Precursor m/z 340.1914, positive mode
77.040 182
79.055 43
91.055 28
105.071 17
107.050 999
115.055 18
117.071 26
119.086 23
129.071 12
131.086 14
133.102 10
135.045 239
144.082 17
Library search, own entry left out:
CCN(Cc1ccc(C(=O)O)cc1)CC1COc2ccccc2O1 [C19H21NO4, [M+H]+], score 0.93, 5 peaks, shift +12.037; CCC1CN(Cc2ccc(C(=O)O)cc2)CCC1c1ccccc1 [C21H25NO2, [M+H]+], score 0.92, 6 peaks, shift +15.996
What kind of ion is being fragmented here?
[M+H]+
Elemental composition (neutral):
C21H25NO3
What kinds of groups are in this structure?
carboxylic acid; tertiary amine; benzene ring; morpholine
Top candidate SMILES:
Cc1ccc(C)c(C2CN(Cc3ccc(C(=O)O)cc3)C(C)CO2)c1
Assigned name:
4-{[2-(2,5-dimethylphenyl)-5-methylmorpholin-4-yl]methyl}benzoic acid
Which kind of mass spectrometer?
Bruker timsTOF Pro 2
Which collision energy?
60 eV
Collision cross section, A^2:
188.4
